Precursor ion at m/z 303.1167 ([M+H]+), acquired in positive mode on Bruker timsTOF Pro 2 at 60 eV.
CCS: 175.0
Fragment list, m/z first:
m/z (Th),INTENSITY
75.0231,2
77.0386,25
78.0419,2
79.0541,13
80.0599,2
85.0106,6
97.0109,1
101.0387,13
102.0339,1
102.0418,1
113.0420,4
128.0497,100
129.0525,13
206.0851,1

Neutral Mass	302.1089
Candidate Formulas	C7H20FN6O2PS (+1.4 ppm), C16H18N2O2S (+1.7 ppm), C12H18N2O7 (-6.5 ppm), C9H15FN8OS (+6.8 ppm), C11H24FO4PS (-7.5 ppm); 49 CHNOPSFCl formulas within 10 ppm
Formula	C16H18N2O2S
Fragments	128.0497 C9H6N+, 79.0541 C6H7+, 77.0386 C6H5+
Smiles	O=C(NCC1(O)CCSCC1)c1ccc2ccccc2n1
